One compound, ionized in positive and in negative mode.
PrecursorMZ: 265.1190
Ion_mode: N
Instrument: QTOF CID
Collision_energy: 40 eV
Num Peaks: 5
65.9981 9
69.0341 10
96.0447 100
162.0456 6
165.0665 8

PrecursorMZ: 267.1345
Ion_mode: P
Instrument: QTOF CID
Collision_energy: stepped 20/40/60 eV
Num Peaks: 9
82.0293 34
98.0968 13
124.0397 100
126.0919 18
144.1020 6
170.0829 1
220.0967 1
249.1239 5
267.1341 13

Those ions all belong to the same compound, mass 266.1263 from 265.1190 as [M-H]-; 266.1272 from 267.1345 as [M+H]+.
1. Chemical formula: C13H18N2O4
2. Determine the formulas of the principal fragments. from the [M+H]+ precursor, 144.1020 C7H14NO2+; 126.0919 C7H12NO+; 124.0397 C6H6NO2+; 98.0968 C6H12N+; 82.0293 C4H4NO+
3. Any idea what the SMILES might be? Cc1noc(C)c1C(=O)N1CC(C(=O)O)CCC1C
